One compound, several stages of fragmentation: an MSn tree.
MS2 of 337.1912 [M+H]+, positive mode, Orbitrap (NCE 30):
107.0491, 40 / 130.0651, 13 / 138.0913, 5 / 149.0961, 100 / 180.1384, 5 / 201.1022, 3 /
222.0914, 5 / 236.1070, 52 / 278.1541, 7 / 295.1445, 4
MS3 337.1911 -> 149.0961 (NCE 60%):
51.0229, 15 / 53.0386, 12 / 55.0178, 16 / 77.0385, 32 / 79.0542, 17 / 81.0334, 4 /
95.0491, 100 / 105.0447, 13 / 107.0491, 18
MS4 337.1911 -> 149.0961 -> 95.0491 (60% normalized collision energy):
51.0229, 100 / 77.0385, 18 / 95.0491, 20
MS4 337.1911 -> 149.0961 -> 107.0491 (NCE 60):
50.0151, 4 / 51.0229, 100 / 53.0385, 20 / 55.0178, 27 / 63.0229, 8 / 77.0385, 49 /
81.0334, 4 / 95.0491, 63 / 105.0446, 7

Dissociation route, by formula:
C21H25N2O2+ -(C11H12N2O)-> C10H13O+ -(C4H6)-> C6H7O+
C21H25N2O2+ -(C11H12N2O)-> C10H13O+ -(C3H6)-> C7H7O+
Formula: C21H24N2O2
Smiles: CC(C)Oc1cccc(CN(C)C(=O)Cc2c[nH]c3ccccc23)c1
